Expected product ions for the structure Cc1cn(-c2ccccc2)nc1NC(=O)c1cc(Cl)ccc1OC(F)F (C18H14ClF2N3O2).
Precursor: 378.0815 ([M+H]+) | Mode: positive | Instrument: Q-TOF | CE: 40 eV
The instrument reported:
154.990:60
184.087:100
204.987:10
246.103:8
310.075:58
360.071:14
